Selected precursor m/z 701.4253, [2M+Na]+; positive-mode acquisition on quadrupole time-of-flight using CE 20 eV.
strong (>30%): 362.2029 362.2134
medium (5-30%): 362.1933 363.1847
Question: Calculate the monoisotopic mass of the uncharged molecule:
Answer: 339.2171
Question: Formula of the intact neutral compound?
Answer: C18H25N7
